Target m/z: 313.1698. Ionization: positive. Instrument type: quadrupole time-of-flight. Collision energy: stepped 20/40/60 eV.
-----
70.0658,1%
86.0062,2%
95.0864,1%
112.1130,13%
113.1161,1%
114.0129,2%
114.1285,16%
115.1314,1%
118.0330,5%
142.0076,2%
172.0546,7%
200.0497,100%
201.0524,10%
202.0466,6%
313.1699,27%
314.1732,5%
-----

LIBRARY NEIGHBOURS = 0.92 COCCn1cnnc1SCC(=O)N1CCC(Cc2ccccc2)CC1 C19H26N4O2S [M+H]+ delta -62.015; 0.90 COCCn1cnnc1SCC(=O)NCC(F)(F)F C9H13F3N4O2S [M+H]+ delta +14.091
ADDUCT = [M+H]+
CANDIDATE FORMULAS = C14H24N4O2S (+1.7 ppm), C11H25FN4O3S (-2.0 ppm), C9H25ClN8S (+4.4 ppm), C11H26Cl2N6 (+9.4 ppm); 29 CHNOPSFCl formulas within 10 ppm
FORMULA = C14H24N4O2S
FRAGMENTS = 200.0497 C7H10N3O2S+; 172.0546 C6H10N3OS+; 118.0330 C4H8NOS+; 114.1285 C7H16N+; 112.1130 C7H14N+
SMILES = COCCn1cnnc1SCC(=O)N1C(C)CCCC1C
NAME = 1-(2,6-dimethylpiperidin-1-yl)-2-{[4-(2-methoxyethyl)-4H-1,2,4-triazol-3-yl]sulfanyl}ethan-1-one
